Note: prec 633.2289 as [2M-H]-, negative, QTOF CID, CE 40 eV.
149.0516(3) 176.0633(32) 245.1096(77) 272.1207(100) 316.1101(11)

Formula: C16H16FN3O3
Smiles: O=C(O)C1(C(=O)Nc2cnn(-c3ccccc3F)c2)CCCC1
